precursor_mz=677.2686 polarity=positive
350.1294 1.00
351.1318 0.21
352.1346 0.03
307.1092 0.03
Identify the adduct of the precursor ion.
[2M+Na]+
What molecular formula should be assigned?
C15H19F2N3O3
What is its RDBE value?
7
MS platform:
Bruker timsTOF Pro 2
Which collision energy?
stepped 20/40/60 eV
CCS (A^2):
250.9
